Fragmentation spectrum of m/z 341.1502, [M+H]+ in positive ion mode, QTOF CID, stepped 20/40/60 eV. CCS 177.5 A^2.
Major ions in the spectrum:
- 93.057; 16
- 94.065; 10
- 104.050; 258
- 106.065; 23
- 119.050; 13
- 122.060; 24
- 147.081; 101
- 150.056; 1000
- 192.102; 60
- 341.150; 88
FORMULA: C19H20N2O4
SMILES: O=C(Cc1ccc2c(c1)CCCO2)NC(Cc1ccncc1)C(=O)O
